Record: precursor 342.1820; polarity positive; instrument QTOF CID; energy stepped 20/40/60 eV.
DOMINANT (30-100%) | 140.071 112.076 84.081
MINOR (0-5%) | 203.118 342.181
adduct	[M+H]+
fragments	140.071 C7H10NO2+, 112.076 C6H10NO+, 84.081 C5H10N+
diagnostic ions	84.081 = tetrahydropyridinium (piperidine type)
formula	C19H23N3O3
rdbe	10
name	1-{2-[2-(1,3-benzoxazol-2-yl)piperidin-1-yl]-2-oxoethyl}piperidin-2-one
smiles	O=C1CCCCN1CC(=O)N1CCCCC1c1nc2ccccc2o1
